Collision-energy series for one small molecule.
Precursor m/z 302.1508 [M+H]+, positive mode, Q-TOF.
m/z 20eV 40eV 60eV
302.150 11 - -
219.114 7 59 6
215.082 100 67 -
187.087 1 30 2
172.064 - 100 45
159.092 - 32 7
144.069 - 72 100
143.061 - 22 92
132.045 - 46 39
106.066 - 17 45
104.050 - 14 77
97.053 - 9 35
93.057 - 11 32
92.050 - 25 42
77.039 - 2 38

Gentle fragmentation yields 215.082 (C12H11N2O2+) as the main ion, while stronger fragmentation makes 144.069 (C9H8N2+) the main ion.
1. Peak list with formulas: 219.114 C12H15N2O2+, 215.082 C12H11N2O2+, 187.087 C11H11N2O+, 172.064 C10H8N2O+, 159.092 C10H11N2+, 144.069 C9H8N2+, 143.061 C9H7N2+, 132.045 C8H6NO+
2. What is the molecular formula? C16H19N3O3
3. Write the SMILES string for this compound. Cc1cc(CNc2cccc(C(=O)N3CCOCC3)c2)no1
